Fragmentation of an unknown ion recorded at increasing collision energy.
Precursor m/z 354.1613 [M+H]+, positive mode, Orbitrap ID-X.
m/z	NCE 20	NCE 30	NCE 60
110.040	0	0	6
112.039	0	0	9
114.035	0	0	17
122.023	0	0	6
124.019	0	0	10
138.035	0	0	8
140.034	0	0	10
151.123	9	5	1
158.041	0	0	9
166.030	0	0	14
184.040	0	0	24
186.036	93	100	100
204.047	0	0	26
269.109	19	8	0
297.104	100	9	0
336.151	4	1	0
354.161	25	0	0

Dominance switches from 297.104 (C14H15F2N2O3+) to 186.036 (C8H6F2NO2+) across the collision energy range.
- Which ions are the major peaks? 297.104 C14H15F2N2O3+; 269.109 C13H15F2N2O2+; 186.036 C8H6F2NO2+; 166.030 C8H5FNO2+
- Elemental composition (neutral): C17H21F2N3O3
- Give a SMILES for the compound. O=C(NC1CC1)C1CCCN(C(=O)c2cccnc2OCC(F)F)C1
